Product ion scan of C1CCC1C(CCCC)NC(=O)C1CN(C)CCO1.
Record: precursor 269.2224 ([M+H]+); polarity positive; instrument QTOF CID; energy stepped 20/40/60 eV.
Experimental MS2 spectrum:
(69.0700,7); (70.0653,10); (72.0809,4); (83.0856,8); (100.0762,75); (145.0978,38); (269.2230,100)
CCS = 178.5
